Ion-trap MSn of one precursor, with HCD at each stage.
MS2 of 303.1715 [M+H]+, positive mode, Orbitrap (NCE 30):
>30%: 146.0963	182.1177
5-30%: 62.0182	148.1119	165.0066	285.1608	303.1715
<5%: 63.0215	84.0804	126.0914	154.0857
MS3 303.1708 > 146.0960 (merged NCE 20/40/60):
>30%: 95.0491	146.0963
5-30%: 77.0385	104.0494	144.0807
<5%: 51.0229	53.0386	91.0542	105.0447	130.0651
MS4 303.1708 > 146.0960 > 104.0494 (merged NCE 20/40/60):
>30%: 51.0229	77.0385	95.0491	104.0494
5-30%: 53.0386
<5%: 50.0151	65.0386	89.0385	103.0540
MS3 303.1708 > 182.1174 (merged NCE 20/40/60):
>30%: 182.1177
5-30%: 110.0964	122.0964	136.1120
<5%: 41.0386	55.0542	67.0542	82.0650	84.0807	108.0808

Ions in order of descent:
C17H23N2O3+ -(C7H11NO3)-> C10H12N+ -(C3H6)-> C7H6N+
C17H23N2O3+ -(C7H7NO)-> C10H16NO2+
Question: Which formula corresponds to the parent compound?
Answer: C17H22N2O3
Question: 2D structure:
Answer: O=C(O)C1CCCN(C2CCCN(c3ccccc3)C2=O)C1
